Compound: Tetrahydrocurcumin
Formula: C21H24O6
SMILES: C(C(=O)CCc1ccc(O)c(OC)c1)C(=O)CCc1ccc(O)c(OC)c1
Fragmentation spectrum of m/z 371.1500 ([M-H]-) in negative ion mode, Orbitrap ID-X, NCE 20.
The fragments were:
mass=99.045, height=25 = C5H7O2-;
mass=177.055, height=6 = C10H9O3-;
mass=193.087, height=16 = C11H13O3-;
mass=214.123, height=15;
mass=235.097, height=100 = C13H15O4-;
mass=249.112, height=7 = C14H17O4-;
mass=252.077, height=10;
mass=269.103, height=12;
mass=371.148, height=48 = C21H23O6-
